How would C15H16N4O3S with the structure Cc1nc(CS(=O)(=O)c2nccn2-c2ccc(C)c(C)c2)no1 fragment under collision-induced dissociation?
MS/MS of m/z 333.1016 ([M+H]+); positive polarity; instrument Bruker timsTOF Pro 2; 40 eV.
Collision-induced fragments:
mass/charge: 153.045; 160.076; 172.100; 173.108; 176.044; 191.064; 219.059; 290.090; 300.073; 318.085
intensity: 0.26; 0.78; 0.19; 1.00; 0.21; 0.40; 0.30; 0.16; 0.28; 0.80
annotation: C10H5N2+; -; C11H12N2+; C11H13N2+; -; C10H11N2S+; C11H11N2OS+; -; -; -
